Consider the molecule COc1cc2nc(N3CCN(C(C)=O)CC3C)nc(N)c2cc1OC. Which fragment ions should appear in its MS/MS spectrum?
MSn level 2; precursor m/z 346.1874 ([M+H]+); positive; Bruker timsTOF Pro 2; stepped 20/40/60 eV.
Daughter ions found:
m/z 84.0815 (I=23)
m/z 126.0925 (I=91)
m/z 203.0932 (I=43)
m/z 204.0795 (I=31)
m/z 205.0745 (I=35)
m/z 221.1047 (I=58)
m/z 231.0886 (I=200)
m/z 245.1045 (I=55)
m/z 247.1198 (I=207)
m/z 261.1355 (I=70)
m/z 289.1343 (I=20)
m/z 304.1778 (I=81)
m/z 312.1466 (I=56)
m/z 328.1780 (I=71)
m/z 346.1892 (I=1000)
CCS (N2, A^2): 187.8
